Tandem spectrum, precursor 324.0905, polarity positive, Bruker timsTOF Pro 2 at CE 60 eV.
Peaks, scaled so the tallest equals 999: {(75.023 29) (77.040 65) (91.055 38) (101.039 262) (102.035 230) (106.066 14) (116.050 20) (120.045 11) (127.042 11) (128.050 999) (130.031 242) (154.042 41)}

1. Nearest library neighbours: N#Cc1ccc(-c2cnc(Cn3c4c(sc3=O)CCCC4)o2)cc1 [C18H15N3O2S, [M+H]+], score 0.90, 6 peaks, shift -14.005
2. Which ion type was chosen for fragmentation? [M+H]+
3. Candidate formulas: C7H19ClFN5O4S (+0.6 ppm), C13H11F2N5O3 (+0.7 ppm), C18H14ClN3O (+2.1 ppm), C9H20Cl2FN3O4 (+5.4 ppm), C7H16ClF2N5O5 (+7.5 ppm); 66 CHNOPSFCl formulas within 10 ppm
4. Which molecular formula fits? C18H14ClN3O
5. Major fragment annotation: 154.042 C8H9ClN+; 128.050 C9H6N+; 102.035 C7H4N+; 101.039 C8H5+; 77.040 C6H5+
6. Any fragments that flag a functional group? 77.040 = phenyl
7. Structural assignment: Cc1ccc(NCc2ncc(-c3ccc(C#N)cc3)o2)c(Cl)c1
